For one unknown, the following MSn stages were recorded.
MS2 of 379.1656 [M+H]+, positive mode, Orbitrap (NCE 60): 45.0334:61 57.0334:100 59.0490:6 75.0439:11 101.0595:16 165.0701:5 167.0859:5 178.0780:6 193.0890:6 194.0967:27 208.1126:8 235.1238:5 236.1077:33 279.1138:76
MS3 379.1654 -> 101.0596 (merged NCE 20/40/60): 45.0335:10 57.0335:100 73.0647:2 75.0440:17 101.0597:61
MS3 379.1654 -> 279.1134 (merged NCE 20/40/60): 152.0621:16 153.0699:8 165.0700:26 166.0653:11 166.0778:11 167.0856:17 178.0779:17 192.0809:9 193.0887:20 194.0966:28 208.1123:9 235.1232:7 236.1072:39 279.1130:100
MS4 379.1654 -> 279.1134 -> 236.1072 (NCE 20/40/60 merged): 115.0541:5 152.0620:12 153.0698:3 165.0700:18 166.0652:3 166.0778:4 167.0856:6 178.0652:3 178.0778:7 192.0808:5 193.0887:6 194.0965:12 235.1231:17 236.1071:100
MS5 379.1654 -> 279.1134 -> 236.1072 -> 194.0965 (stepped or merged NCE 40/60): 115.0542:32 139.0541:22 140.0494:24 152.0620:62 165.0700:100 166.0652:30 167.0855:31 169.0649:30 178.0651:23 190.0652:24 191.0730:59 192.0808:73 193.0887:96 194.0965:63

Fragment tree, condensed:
C22H23N2O4+ -(C17H14N2O2)-> C5H9O2+
C22H23N2O4+ -(C5H8O2)-> C17H15N2O2+ -(CHNO)-> C16H14NO+ -(C2H2O)-> C14H12N+
1. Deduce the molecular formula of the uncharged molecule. C22H22N2O4
2. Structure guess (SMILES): O=c1nc(OCC2COCCO2)cc2n1CCc1cc(C#CC3CC3)ccc1-2
